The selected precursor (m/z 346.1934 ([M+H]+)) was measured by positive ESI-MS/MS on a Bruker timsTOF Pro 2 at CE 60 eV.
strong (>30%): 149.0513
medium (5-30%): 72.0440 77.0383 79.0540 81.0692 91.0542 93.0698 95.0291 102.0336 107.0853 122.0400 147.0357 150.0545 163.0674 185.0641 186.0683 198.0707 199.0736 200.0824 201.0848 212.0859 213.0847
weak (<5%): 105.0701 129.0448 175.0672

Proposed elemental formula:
C19H24FN3O2
Suggested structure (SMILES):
CN(C)C(=O)C1CCC(C2CCN(c3cccc(F)c3C#N)CC2)O1
Name:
(2R,5S)-5-[1-(2-cyano-3-fluorophenyl)piperidin-4-yl]-N,N-dimethyloxolane-2-carboxamide
